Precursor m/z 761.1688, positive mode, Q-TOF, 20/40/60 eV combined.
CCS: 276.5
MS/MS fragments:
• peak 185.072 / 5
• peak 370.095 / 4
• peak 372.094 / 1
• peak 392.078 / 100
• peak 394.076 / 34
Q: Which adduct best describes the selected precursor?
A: [2M+Na]+
Q: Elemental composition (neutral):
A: C19H16ClN3O3
Q: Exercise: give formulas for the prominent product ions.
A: 185.072 C11H9N2O+
Q: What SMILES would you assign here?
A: COC(=O)c1ccc(NC(=O)c2cc(C)n(-c3ccccc3)n2)cc1Cl
Q: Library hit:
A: methyl 2-chloro-4-(5-methyl-1-phenyl-1H-pyrazole-3-amido)benzoate
